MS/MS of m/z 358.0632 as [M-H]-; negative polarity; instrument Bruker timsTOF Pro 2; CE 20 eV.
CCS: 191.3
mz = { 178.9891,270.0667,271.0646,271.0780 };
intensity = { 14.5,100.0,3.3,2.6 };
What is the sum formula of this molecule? C15H13F4N3OS. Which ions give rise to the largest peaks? 178.9891 C5H2F3N2S-. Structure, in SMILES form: FC(F)(F)c1ccnc(SC(C)C(=O)Nc2ccc(C)c(F)c2)n1. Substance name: N-(3-fluoro-4-methylphenyl)-2-{[4-(trifluoromethyl)pyrimidin-2-yl]sulfanyl}propanamide.
